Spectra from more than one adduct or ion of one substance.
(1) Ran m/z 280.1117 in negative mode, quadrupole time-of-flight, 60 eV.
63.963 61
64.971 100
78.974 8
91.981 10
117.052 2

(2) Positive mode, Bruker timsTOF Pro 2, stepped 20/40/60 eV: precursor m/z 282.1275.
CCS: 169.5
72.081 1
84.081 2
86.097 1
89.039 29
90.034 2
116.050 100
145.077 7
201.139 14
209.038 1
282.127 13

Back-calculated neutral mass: 281.1190 from 280.1117 as [M-H]-; 281.1202 from 282.1275 as [M+H]+.
Neutral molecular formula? C13H19N3O2S. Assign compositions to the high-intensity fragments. from the [M+H]+ precursor, 116.050 C8H6N+; 89.039 C7H5+. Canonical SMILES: CCCC(N)CNS(=O)(=O)Cc1cccc(C#N)c1.
